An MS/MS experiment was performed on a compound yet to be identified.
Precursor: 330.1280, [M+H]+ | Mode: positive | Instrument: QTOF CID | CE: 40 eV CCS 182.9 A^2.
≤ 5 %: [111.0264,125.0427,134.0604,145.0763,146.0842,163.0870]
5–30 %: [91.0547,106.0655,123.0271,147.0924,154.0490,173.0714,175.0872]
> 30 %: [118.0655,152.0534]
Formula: C17H19N3O2S
Smiles: NC(=O)C(NC(=O)CN1CCc2sccc2C1)c1ccccc1
